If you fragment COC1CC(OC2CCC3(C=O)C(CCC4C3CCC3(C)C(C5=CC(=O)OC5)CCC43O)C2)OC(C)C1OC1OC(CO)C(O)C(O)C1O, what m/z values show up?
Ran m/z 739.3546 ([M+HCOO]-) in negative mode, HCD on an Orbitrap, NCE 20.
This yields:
71.0136 29 C3H3O2-
73.0291 13 C3H5O2-
101.0242 31 C4H5O3-
113.0243 19 C5H5O3-
143.0350 9 C6H7O4-
159.0298 10 C6H7O5-
161.0455 100 C6H9O5-
693.3519 9 C36H53O13-
